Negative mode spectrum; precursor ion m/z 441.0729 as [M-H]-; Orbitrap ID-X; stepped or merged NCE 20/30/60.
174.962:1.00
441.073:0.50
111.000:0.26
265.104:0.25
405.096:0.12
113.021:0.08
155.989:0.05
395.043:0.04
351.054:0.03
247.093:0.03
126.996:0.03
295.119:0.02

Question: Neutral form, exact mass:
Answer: 442.0817
Question: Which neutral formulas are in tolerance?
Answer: C21H21ClF2O4S (-3.5 ppm), C14H15FN8O6S (-4.0 ppm), C19H24Cl2N4S2 (-4.0 ppm), C14H20F6N2O3S2 (-4.0 ppm); 176 CHNOPSFCl formulas within 5 ppm
Question: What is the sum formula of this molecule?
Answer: C21H21ClF2O4S
Question: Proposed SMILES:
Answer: O=C(O)CCC1CCC(c2cc(F)ccc2F)(S(=O)(=O)c2ccc(Cl)cc2)CC1
